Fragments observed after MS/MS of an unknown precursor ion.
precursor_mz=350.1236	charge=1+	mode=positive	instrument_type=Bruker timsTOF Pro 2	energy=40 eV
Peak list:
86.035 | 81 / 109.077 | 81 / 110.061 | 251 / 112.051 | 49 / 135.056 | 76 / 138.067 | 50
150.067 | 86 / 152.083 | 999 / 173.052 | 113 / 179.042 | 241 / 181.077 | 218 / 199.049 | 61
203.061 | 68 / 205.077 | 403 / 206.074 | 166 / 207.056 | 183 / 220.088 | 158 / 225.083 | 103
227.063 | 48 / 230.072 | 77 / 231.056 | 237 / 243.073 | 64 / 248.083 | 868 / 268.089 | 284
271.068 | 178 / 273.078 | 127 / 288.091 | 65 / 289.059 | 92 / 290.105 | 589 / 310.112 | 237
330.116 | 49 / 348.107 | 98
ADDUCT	[M+H]+
FRAGMENTS	310.112 C16H13FN5O+, 290.105 C16H12N5O+, 289.059 C15H8F3N2O+, 248.083 C15H10N3O+, 152.083 C7H10N3O+
FORMULA	C16H14F3N5O
RDBE	11
SMILES	N#Cc1ccc(C(F)(F)F)c(N2CCC(c3cc(O)nc(N)n3)C2)c1
